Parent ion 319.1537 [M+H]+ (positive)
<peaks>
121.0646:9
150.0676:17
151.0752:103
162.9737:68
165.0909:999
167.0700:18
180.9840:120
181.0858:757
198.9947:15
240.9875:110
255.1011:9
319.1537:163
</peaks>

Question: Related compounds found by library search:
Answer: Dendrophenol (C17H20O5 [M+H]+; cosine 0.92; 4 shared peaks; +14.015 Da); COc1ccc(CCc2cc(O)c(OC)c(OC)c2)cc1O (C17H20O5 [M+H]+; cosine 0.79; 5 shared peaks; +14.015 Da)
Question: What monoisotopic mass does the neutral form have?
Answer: 318.1467
Question: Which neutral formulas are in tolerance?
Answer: C18H22O5 (-0.9 ppm), C13H25F3O3S (-3.9 ppm), C8H24Cl2N8O (+4.4 ppm); 22 CHNOPSFCl formulas within 5 ppm
Question: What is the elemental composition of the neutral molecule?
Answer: C18H22O5
Question: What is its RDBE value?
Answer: 8
Question: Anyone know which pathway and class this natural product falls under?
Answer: Shikimates and Phenylpropanoids > Stilbenoids > Monomeric stilbenes
Question: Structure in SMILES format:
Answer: COc1ccc(CCc2cc(OC)c(O)c(OC)c2)cc1OC
Question: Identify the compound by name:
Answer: Chrysotoxine
Question: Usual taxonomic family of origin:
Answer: Orchidaceae
Question: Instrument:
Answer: Orbitrap ID-X
Question: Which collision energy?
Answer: NCE 15
